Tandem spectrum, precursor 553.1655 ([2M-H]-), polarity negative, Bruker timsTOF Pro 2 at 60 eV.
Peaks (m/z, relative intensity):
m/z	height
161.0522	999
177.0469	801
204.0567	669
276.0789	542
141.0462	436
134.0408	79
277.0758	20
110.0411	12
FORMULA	C13H12FN3O3
PRECURSOR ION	C26H23F2N6O6-
SMILES	O=C(O)CCNC(=O)c1cnn(-c2ccccc2F)c1
NAME	3-{[1-(2-fluorophenyl)-1H-pyrazol-4-yl]formamido}propanoic acid
